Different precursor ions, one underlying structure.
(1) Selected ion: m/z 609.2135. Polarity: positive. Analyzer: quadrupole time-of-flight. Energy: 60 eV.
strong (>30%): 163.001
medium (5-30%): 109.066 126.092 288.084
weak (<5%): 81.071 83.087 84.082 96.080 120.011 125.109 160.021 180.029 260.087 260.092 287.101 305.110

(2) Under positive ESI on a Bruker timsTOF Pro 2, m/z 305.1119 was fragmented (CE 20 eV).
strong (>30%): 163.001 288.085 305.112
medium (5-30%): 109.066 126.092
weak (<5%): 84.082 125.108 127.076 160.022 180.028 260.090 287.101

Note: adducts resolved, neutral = 304.1031 from 609.2135 as [2M+H]+; 304.1046 from 305.1119 as [M+H]+.
formula	C13H15F3N2O3
fragments	from the [M+H]+ precursor, 288.085 C13H13F3NO3+; 287.101 C13H14F3N2O2+; 260.090 C12H13F3NO2+; 163.001 C6H2F3O2+; 126.092 C7H12NO+
smiles	CC1(C)NC(=O)CCC1NC(=O)c1ccoc1C(F)(F)F
